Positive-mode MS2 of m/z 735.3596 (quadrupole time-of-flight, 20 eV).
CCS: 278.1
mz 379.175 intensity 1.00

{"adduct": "[2M+Na]+", "formula": "C19H24N4O3", "precursor_ion": "C38H48N8NaO6+"}
